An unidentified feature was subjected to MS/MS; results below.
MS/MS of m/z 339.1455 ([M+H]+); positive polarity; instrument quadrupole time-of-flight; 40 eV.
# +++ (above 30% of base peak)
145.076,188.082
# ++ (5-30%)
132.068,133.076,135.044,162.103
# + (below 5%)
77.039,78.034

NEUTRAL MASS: 338.1379
PRECURSOR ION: C18H19N4O3+
FRAGMENTS: 188.082 C10H10N3O+; 162.103 C9H12N3+; 145.076 C9H9N2+; 135.044 C8H7O2+; 133.076 C8H9N2+; 132.068 C8H8N2+
DIAGNOSTIC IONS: 135.044 = methylenedioxybenzyl or methoxybenzoyl
FORMULA: C18H18N4O3
RDBE: 12
GROUPS: urea, benzene ring, pyridine, imidazole
SMILES: O=C(NCCc1cn2ccccc2n1)NCc1ccc2c(c1)OCO2
